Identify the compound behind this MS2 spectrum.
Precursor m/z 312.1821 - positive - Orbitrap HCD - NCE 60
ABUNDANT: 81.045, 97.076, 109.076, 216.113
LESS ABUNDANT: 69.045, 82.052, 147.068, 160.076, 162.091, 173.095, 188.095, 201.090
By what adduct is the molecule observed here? [M+H]+
Which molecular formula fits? C17H21N5O
What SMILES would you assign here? c1nc(NCc2nccn2CC)n(C)c1-c1ccc(OC)cc1
